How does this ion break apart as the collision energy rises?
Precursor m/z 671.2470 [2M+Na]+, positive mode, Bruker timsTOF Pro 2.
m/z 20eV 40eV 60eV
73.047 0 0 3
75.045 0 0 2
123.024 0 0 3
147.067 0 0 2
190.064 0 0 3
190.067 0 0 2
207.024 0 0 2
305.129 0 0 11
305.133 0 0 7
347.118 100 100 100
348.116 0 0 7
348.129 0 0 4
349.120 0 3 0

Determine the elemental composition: C16H18F2N2O3
So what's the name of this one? 4-[(2S,4R)-4-fluoro-1-(2-fluorobenzoyl)pyrrolidine-2-carbonyl]morpholine
Structure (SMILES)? O=C(C1CC(F)CN1C(=O)c1ccccc1F)N1CCOCC1
